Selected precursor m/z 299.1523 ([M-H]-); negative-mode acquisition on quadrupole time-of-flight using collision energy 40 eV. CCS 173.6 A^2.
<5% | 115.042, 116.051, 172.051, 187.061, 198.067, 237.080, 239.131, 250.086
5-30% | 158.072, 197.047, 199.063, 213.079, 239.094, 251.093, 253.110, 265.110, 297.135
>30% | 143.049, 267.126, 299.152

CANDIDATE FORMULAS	C9H20N10S (+0.9 ppm), C16H20N4O2 (+3.2 ppm), C10H22F2N4O4 (-4.4 ppm), C8H24N6O4S (+5.3 ppm), C11H20F4N4O (+7.5 ppm); 25 CHNOPSFCl formulas within 10 ppm
FORMULA	C16H20N4O2
PRECURSOR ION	C16H19N4O2-
SMILES	C(=O)(c1cccc(-c2ncn[nH]2)c1)N1CCC(C)C(OC)C1
